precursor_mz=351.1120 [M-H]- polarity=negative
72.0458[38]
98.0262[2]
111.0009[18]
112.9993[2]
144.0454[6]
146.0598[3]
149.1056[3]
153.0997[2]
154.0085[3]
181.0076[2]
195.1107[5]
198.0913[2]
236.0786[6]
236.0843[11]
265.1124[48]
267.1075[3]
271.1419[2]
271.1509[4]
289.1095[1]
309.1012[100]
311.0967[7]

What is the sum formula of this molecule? C17H21ClN2O4. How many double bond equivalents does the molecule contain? 8. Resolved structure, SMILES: CC(=O)N(CC(=O)O)C1CCCN(C(=O)c2cccc(Cl)c2)CC1. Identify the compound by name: 2-{N-[1-(3-chlorobenzoyl)azepan-4-yl]acetamido}acetic acid. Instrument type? Bruker timsTOF Pro 2. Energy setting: 40 eV. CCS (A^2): 182.4.
